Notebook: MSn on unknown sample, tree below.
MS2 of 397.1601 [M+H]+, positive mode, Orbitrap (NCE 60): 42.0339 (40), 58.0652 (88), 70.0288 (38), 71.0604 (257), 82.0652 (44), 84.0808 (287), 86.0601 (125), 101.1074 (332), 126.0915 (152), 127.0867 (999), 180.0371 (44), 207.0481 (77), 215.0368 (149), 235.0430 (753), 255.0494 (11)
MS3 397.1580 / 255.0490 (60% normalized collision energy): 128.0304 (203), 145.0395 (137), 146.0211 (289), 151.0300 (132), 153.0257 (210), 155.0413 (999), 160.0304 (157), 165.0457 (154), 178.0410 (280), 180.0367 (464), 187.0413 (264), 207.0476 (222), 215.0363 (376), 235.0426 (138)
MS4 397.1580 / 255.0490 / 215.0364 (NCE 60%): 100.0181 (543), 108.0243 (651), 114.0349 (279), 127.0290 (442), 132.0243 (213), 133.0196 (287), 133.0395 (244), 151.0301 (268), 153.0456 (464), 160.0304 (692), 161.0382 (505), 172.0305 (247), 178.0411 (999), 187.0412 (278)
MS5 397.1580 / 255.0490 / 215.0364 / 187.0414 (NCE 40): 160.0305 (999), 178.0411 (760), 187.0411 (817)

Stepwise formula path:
C17H20F3N6O2+, minus C7H14N2O gives C10H6F3N4O+, minus F2H2 gives C10H4FN4O+, minus CO gives C9H4FN4+
1. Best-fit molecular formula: C17H19F3N6O2
2. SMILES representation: c1cnc(-n2ccc(NC(=O)N3CCN(C(C)=O)CC3C)n2)c(C(F)(F)F)c1
